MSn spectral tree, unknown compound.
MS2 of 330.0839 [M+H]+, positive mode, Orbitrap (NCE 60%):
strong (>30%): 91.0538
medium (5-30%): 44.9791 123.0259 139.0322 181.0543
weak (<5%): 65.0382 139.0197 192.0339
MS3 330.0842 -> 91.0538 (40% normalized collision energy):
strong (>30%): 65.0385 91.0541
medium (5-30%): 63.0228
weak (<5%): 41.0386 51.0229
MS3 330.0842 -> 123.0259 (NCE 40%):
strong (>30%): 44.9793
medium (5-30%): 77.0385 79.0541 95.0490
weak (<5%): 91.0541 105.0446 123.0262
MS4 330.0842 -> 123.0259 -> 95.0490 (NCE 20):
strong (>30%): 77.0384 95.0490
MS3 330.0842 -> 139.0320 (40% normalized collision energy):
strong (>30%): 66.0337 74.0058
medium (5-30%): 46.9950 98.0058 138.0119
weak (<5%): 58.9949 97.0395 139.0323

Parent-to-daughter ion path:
C15H16N5S2+ -(C8H9N5S2)-> C7H7+
C15H16N5S2+ -(C8H9N5S)-> C7H7S+
C15H16N5S2+ -(C9H9N3S)-> C6H7N2S+
Question: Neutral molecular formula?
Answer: C15H15N5S2
Question: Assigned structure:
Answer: CSc1nc(C)cc(-n2cnc(SCc3ccccc3)n2)n1
